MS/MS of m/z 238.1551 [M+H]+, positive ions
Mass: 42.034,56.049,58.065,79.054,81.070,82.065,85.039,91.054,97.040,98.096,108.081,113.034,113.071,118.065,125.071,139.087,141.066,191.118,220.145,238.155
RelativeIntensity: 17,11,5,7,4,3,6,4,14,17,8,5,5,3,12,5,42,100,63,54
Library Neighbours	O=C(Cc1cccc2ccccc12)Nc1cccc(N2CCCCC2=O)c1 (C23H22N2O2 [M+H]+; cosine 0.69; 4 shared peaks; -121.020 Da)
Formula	C12H19N3O2
Precursor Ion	C12H20N3O2+
Smiles	C1CC2(CCN1)CC(O)c1nn(CC)cc1O2
Instrument	Orbitrap ID-X
Collision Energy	merged NCE 20/30/60
